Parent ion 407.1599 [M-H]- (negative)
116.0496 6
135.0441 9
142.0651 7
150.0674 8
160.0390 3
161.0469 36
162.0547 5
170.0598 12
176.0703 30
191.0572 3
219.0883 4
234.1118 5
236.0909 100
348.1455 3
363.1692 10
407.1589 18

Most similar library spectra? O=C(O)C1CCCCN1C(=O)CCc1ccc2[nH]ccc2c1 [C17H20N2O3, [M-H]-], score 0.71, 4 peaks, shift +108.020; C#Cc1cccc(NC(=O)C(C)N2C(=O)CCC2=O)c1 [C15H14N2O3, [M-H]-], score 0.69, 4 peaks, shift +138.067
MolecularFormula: C23H24N2O5
Peak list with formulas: 363.1692 C22H23N2O3-; 236.0909 C12H14NO4-; 176.0703 C10H10NO2-; 170.0598 C11H8NO-; 150.0674 C9H10O2-; 142.0651 C10H8N-; 135.0441 C8H7O2-; 116.0496 C8H6N-
Class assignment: Organoheterocyclic compounds > Indoles and derivatives > Tryptamines and derivatives
Structure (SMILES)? COc1cc2c(cc1OC)CN(C(=O)CCc1c[nH]c3ccccc13)C(C(=O)O)C2
Instrument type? Orbitrap ID-X
Collision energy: stepped or merged NCE 20/30/60
